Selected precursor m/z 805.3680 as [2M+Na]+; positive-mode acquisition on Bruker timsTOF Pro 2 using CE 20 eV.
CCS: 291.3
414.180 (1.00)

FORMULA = C23H25N3O3
